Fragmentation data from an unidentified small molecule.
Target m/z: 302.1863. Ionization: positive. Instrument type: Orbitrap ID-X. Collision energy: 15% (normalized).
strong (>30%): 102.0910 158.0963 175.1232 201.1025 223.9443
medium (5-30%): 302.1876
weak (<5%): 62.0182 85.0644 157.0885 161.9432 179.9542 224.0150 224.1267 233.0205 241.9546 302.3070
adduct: [M+H]+
formula: C17H23N3O2
smiles: Cc1cccc2[nH]cc(CCNC(=O)NC3CCOCC3)c12
